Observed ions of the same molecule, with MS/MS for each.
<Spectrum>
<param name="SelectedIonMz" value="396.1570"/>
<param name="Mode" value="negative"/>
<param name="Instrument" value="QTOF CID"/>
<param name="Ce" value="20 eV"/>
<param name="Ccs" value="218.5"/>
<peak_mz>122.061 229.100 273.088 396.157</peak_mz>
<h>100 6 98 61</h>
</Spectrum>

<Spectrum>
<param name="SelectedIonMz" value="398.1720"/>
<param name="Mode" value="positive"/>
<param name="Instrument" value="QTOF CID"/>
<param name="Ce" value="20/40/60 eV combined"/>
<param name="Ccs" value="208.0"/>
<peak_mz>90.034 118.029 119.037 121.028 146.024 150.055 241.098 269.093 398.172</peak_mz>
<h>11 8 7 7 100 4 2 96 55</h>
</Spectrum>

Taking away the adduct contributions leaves 397.1643 from 396.1570 as [M-H]-, 397.1647 from 398.1720 as [M+H]+.
Q: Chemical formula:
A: C21H23N3O5
Q: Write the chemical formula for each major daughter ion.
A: from the [M-H]- precursor, 273.088 C14H13N2O4-, 229.100 C13H13N2O2-, 122.061 C7H8NO-
Q: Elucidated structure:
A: O=C(Nc1ccc(C(=O)N2CCC(C(=O)O)CC2)cc1)c1noc2c1CCCC2
